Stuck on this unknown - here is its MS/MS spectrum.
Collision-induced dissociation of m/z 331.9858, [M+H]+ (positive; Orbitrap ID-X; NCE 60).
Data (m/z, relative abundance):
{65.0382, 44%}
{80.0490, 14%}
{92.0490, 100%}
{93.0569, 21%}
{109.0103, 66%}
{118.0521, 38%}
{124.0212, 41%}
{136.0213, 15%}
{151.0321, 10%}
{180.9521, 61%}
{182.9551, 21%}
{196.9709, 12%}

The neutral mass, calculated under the [M+H]+ assumption, is 331.9858 - 1.0073 = 330.9785 Da.
Allowing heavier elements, C14H10BrN3S fits at +1.9 ppm (RDBE 11).
The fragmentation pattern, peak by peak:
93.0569 C6H7N+, loss of C8H4BrN2S
92.0490 C6H6N+, loss of C8H5BrN2S
These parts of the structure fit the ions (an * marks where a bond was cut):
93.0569 *Nc1ccccc1
92.0490 *Nc1ccccc1
With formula C14H10BrN3S, the structure that explains the spectrum is Brc1ccc(-c2nnc(Nc3ccccc3)s2)cc1.
